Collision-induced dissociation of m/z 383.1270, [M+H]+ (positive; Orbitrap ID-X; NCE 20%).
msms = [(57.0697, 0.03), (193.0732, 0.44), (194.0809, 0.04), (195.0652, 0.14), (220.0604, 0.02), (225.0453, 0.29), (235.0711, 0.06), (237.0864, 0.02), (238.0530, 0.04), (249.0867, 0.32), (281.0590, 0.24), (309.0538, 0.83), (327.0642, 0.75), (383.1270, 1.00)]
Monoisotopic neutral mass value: 382.1199. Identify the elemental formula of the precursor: C17H23N2O6S+. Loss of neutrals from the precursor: C4H8 (butene) to 327.0642. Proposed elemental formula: C17H22N2O6S. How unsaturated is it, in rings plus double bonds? 8. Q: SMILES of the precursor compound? CCCCOC(=O)CSc1nnc(-c2cc(OC)c(OC)c(OC)c2)o1.
